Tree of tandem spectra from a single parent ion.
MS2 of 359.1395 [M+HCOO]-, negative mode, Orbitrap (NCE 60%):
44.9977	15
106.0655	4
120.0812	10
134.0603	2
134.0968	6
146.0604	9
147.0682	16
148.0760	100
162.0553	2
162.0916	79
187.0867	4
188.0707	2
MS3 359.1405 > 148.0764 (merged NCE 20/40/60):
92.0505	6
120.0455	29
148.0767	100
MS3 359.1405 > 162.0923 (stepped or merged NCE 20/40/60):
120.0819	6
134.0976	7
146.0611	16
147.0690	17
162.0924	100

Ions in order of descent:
C19H20FN2O4- -(C10H10FNO3)-> C9H10NO-
C19H20FN2O4- -(C9H8FNO3)-> C10H12NO-
Best-fit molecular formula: C18H19FN2O2. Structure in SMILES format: c1cccc(CNC(=O)COc2ccnc3c2CCCC3)c1F.
